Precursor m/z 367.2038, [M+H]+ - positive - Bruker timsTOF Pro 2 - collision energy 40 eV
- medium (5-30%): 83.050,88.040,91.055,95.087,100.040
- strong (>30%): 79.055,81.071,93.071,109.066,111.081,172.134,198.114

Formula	C19H27FN2O4
Smiles	COC(CNC(=O)N1CCOCC2(CCOCC2)C1)c1ccc(F)cc1
